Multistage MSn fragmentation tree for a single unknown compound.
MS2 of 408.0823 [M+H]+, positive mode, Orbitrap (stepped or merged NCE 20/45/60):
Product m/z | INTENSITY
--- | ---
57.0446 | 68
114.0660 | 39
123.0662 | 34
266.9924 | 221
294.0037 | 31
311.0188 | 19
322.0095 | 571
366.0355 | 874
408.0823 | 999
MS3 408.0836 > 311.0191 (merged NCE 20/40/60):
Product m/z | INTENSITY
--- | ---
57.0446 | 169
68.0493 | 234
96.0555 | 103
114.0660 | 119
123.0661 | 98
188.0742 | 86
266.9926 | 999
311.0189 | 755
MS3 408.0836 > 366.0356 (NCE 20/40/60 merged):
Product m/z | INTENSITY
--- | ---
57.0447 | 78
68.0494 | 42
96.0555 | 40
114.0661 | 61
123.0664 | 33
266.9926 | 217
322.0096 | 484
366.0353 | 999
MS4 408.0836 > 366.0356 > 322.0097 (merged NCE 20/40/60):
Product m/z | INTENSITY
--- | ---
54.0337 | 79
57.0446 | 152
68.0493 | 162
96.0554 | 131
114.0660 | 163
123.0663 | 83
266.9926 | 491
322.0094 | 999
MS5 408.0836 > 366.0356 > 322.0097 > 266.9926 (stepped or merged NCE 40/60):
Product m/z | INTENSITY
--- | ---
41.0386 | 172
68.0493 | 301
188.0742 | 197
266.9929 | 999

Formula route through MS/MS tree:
C17H20BrFN5O+ -(C3H6)-> C14H14BrFN5O+ -(C2H4O)-> C12H10BrFN5+ -(CHN3)-> C11H9BrFN2+
Q: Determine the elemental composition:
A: C17H19BrFN5O
Q: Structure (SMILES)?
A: Cc1nc(-c2cn(CCO)c(-c3ccc(Br)cc3F)n2)n(C(C)C)n1
